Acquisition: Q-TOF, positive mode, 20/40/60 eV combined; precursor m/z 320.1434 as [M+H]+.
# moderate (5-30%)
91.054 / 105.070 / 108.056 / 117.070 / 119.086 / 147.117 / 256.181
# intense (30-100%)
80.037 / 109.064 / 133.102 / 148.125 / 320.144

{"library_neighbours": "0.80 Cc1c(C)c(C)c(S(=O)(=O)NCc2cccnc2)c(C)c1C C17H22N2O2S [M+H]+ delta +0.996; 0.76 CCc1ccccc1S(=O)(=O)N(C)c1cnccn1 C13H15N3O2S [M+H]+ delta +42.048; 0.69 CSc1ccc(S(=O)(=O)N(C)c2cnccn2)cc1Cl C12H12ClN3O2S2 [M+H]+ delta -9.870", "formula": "C16H21N3O2S", "precursor_ion": "C16H22N3O2S+", "fragments": "148.125 C11H16+, 147.117 C11H15+, 133.102 C10H13+, 108.056 C5H6N3+, 80.037 C4H4N2+", "smiles": "Cc1c(C)c(C)c(S(=O)(=O)N(C)c2cnccn2)c(C)c1C"}
